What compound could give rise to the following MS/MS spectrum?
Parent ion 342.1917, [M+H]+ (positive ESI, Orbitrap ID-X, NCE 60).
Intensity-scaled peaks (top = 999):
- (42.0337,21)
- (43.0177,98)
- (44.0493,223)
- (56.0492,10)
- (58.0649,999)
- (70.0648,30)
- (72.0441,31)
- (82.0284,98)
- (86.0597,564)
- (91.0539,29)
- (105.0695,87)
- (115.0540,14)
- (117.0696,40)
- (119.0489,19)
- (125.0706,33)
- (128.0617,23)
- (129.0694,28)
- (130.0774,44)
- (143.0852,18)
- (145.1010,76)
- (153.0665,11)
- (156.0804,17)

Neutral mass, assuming [M+H]+: 342.1917 - 1.0073 = 341.1844 Da.
The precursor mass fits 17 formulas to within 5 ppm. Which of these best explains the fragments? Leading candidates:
C18H31NOS2 -0.8 ppm, 94%
C17H27NO6 +1.7 ppm, 94%
C18H23N5O2 -2.2 ppm, 100%
Looks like C18H23N5O2 is the answer: fragments fit, -2.2 ppm, RDBE 10.
Peak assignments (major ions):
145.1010 C11H13+, loss of C7H11N5O2
130.0774 C10H10+, loss of C8H14N5O2
117.0696 C9H9+, loss of C9H15N5O2
105.0695 C8H9+, loss of C10H15N5O2
86.0597 C4H8NO+, loss of C14H16N4O
82.0284 C4H4NO+, loss of C14H20N4O
58.0649 C3H8N+, loss of C15H16N4O2
44.0493 C2H6N+, loss of C16H18N4O2
43.0177 C2H3O+, loss of C16H21N5O
The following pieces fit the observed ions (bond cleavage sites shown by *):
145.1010 *CCC(C*)c1ccccc1C
105.0695 *C(*)c1ccccc1C
86.0597 *CC(=O)N(C)C
Identified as Cc1ccccc1C1CCN(C(=O)c2cn(CC(=O)N(C)C)nn2)C1 (molecular formula C18H23N5O2).
